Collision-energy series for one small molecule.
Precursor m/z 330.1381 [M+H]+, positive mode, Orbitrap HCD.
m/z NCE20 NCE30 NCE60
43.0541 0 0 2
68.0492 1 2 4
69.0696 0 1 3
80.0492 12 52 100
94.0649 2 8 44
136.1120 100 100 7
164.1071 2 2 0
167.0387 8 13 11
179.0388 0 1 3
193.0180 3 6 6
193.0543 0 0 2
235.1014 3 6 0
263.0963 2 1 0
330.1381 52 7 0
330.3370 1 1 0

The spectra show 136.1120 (C9H14N+) as the strongest signal at low energy, with 80.0492 (C5H6N+) taking its place at high energy.
Assign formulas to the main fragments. 167.0387 C6H7N4S+, 136.1120 C9H14N+, 94.0649 C6H8N+, 80.0492 C5H6N+. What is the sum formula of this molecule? C16H19N5OS. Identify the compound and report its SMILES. CC(C)CC(C(=O)Nc1n[nH]c(-c2cccs2)n1)n1cccc1.
